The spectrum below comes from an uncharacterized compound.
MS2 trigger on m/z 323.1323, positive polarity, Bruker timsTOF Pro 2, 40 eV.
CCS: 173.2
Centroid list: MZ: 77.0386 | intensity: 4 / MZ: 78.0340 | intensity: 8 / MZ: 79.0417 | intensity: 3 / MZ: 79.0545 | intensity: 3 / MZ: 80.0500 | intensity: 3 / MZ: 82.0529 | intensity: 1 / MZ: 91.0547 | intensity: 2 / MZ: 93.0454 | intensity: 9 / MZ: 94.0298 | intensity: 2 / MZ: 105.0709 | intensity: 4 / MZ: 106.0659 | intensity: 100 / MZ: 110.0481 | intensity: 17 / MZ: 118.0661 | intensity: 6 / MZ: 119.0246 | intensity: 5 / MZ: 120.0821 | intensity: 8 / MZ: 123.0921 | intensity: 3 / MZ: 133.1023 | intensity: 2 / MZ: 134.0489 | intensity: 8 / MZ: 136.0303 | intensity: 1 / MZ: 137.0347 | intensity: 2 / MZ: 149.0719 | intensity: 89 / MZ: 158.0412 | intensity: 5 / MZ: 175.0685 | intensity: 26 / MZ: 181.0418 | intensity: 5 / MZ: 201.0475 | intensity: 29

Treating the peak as [M+H]+ leaves a neutral of 323.1323 - 1.0073 = 322.1250 Da.
formula_candidates=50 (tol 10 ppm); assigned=C15H16F2N4O2; error=+2.8 ppm; rdbe=9
Taking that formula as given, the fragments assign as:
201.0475 C8H7F2N2O2+, loss of C7H10N2
181.0418 C8H6FN2O2+, loss of C7H11FN2
175.0685 C7H9F2N2O+, loss of C8H8N2O
158.0412 C7H6F2NO+, loss of C8H11N3O
78.0340 C5H4N+, loss of C10H13F2N3O2
Answer: C15H16F2N4O2, CC(NC(=O)Nc1cccc(OCC(F)F)n1)c1cccnc1
